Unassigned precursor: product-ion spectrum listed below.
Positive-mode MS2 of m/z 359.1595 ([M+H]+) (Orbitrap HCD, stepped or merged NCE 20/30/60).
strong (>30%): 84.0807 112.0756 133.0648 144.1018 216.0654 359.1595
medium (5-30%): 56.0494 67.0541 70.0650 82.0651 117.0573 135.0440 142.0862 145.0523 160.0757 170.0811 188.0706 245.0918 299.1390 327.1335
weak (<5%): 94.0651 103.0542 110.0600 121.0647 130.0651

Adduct [M+H]+ -> M = 359.1595 - 1.0073 = 358.1522 Da
Candidates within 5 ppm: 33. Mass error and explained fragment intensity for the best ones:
C13H23N6O4P +1.1 ppm, 91%
C17H24F2N2O2S -1.2 ppm, 100%
C19H22N2O5 -1.8 ppm, 100%
Equal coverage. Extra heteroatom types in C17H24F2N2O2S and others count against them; C19H22N2O5 stands (-1.8 ppm, RDBE 10).
Key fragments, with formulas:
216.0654 C12H10NO3+, loss of C7H13NO2
188.0706 C11H10NO2+, loss of C8H13NO3
144.1018 C7H14NO2+, loss of C12H9NO3
142.0862 C7H12NO2+, loss of C12H11NO3
135.0440 C8H7O2+, loss of C11H16N2O3
112.0756 C6H10NO+, loss of C13H13NO4
84.0807 C5H10N+, loss of C14H13NO5; tetrahydropyridinium (piperidine type)
Portions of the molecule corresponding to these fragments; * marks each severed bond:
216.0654 *C(=O)Cc1cc(-c2ccc(OC)cc2)on1
188.0706 *Cc1cc(-c2ccc(OC)cc2)on1
144.1018 *N1CCC(C(=O)OC)CC1
142.0862 *N1CCC(C(=O)OC)CC1
This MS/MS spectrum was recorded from O=C(OC)C1CCN(C(=O)Cc2cc(-c3ccc(OC)cc3)on2)CC1, which has the formula C19H22N2O5.
